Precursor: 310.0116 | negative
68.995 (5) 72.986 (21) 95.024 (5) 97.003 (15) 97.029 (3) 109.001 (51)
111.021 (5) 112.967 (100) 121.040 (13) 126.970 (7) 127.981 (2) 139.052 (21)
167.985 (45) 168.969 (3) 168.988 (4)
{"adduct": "[M-H]-", "formula": "C9H8F3N3O4S", "precursor_ion": "C9H7F3N3O4S-", "fragments": "167.985 C3HF3N3S-, 97.029 C5H5O2-, 68.995 CF3-", "groups": "carboxylic acid, amide, trifluoromethyl", "smiles": "O=C(O)C1CCC(C(=O)Nc2nnc(C(F)(F)F)s2)O1", "instrument": "Bruker timsTOF Pro 2", "collision_energy": "60 eV", "ccs": "165.6"}
